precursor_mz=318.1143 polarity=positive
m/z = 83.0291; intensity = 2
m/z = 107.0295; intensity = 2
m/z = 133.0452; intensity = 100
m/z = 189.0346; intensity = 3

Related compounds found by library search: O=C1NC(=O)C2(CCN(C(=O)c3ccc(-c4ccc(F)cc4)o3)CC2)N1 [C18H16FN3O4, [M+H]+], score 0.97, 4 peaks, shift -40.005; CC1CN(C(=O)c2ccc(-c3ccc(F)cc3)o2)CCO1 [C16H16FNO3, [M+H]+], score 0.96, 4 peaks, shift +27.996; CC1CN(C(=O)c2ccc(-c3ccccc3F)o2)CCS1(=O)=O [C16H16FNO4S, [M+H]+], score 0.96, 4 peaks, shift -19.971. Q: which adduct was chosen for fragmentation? [M+H]+. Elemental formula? C17H16FNO4. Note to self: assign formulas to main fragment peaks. 189.0346 C11H6FO2+; 133.0452 C9H6F+. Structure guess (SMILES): CC1(C(=O)O)CCN(C(=O)c2ccc(-c3ccc(F)cc3)o2)C1. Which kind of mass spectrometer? Bruker timsTOF Pro 2. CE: 60 eV. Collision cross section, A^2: 174.3.
